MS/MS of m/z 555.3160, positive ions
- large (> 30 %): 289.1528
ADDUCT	[2M+Na]+
FORMULA	C14H22N2O3
FRAGMENTS	289.1528 C14H22N2NaO3+
INSTRUMENT	Bruker timsTOF Pro 2
COLLISION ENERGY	20/40/60 eV combined
CCS	237.8
